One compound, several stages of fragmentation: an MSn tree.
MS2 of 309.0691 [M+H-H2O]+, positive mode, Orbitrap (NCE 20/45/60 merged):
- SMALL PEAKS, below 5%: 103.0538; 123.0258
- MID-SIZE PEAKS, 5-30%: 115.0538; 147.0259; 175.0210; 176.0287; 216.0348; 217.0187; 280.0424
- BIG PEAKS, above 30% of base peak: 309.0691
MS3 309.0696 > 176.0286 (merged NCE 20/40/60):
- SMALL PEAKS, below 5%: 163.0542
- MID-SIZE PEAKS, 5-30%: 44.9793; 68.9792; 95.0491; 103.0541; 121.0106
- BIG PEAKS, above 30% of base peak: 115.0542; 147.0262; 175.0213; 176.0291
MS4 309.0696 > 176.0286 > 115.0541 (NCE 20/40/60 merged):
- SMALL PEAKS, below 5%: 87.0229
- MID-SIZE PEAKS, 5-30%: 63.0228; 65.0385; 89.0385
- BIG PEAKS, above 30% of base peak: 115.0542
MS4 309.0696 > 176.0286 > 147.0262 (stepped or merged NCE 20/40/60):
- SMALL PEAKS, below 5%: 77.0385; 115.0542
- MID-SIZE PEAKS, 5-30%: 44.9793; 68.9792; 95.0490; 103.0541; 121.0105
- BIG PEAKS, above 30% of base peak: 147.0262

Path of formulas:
C17H13N2O2S+ -(C7H5N2O)-> C10H8OS+ -(CHO)-> C9H7S+
Which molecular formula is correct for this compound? C17H14N2O3S
Give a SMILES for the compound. OC(CNc1nc2ccccc2o1)c1ccc(-c2ccco2)s1
